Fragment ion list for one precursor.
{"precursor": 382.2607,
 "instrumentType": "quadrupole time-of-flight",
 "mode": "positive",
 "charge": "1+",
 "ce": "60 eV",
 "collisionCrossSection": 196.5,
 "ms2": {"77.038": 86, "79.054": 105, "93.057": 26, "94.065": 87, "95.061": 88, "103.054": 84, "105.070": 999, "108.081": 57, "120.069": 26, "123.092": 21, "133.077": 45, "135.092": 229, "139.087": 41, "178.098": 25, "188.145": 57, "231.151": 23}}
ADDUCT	[M+H]+
FORMULA	C22H31N5O
SMILES	c1ccccc1CCN1CCC(NC(=O)N2CCC(c3cnn(C)c3)C2)CC1
NAME	3-(1-methyl-1H-pyrazol-4-yl)-N-[1-(2-phenylethyl)piperidin-4-yl]pyrrolidine-1-carboxamide
